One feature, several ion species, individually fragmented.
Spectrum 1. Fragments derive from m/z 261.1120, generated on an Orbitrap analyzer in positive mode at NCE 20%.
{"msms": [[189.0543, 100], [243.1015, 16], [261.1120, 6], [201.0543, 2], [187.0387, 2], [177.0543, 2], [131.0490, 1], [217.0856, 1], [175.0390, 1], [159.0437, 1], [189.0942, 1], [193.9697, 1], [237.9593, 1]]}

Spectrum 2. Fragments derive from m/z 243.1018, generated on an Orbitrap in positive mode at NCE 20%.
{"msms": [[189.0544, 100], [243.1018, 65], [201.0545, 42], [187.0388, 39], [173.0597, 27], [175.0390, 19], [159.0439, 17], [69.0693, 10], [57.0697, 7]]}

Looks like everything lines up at 260.1047 from 261.1120 as [M+H]+; 260.1051 from 243.1018 as [M+H-H2O]+ neutral.
formula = C15H16O4
fragments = from the [M+H]+ precursor, 243.1015 C15H15O3+; 189.0543 C11H9O3+
np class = Shikimates and Phenylpropanoids / Coumarins / Simple coumarins
smiles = COc1ccc2ccc(=O)oc2c1CC1OC1(C)C
name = Meranzin
reported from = Murraya gleniei, Murraya paniculata and others
